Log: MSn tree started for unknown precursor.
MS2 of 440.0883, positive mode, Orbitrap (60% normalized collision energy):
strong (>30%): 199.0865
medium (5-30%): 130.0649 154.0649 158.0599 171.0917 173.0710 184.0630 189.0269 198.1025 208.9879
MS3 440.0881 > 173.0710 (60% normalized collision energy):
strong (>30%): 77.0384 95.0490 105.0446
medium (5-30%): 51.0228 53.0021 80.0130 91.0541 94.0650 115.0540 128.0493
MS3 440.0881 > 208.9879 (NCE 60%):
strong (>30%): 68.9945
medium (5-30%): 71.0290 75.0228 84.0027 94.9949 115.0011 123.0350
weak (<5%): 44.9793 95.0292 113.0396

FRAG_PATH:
C19H17F3N3O4S+ -(C9H8F3NO3S)-> C10H9N2O+
C19H17F3N3O4S+ -(C12H13N3O2)-> C7H4F3O2S+
1. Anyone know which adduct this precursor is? [M+H]+
2. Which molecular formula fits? C19H16F3N3O4S
3. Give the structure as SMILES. O=c1ccc(-c2ccccc2)nn1CCNS(=O)(=O)c1ccc(OC(F)(F)F)cc1
